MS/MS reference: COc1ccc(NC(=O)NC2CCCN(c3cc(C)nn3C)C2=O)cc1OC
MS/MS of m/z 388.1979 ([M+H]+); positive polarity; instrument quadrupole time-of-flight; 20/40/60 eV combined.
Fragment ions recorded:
+++ (above 30% of base peak): 388.1988 [C19H26N5O4+] 209.1404 [C10H17N4O+] 164.1192 [C9H14N3+]. ++ (5-30%): 235.1195 [C11H15N4O2+] 122.0724 [C6H8N3+] 112.0878 [C5H10N3+].
Ion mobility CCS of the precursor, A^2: 201.6
